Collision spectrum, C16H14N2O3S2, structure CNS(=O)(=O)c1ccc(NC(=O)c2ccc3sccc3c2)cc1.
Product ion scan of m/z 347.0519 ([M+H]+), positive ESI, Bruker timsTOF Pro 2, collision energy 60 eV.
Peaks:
77.0392 3
89.0394 19
91.0546 5
94.0657 2
104.0502 5
118.0656 3
121.0765 8
130.0657 3
132.0811 6
133.0109 100
144.0811 13
158.0969 5
160.1129 5
161.0087 31
Ion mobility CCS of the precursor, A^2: 187.5
